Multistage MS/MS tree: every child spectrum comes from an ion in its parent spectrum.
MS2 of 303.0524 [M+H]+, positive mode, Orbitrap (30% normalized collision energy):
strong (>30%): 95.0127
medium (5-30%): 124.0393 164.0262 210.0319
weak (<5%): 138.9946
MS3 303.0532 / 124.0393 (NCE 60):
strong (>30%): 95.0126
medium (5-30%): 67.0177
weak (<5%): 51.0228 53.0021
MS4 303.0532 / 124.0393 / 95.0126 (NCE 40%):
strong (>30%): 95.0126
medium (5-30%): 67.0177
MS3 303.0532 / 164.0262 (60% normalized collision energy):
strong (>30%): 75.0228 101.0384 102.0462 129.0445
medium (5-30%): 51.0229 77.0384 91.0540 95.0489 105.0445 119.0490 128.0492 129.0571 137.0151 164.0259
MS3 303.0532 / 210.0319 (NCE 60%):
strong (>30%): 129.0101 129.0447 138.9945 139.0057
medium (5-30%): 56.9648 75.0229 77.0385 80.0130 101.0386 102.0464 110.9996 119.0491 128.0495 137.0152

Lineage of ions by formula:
C15H12ClN2O3+, minus C9H6ClNO gives C6H6NO2+, minus CH3N gives C5H3O2+
C15H12ClN2O3+, minus C6H5NO3 gives C9H7ClN+
{"formula": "C15H11ClN2O3", "smiles": "O=C(NCc1cc(-c2ccc(Cl)cc2)on1)c1ccco1"}
